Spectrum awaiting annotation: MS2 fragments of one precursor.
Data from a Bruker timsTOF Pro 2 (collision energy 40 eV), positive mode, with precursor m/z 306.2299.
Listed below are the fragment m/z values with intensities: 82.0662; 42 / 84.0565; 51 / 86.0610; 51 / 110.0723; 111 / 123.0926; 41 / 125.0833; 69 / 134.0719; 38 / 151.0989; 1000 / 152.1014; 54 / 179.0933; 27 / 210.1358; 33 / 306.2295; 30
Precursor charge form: [M+H]+
Formula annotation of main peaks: 151.0989 C7H11N4+; 125.0833 C5H9N4+; 110.0723 C5H8N3+; 86.0610 C4H8NO+; 84.0565 C3H6N3+
Peak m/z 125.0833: C5H9N4+
Neutral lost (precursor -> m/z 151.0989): C9H17NO
Which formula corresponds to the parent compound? C16H27N5O
Notes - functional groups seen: amide; tertiary amine
Annotation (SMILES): Cc1nnc2n1CC(C(=O)N(C)C1CCCCCC1)N(C)C2
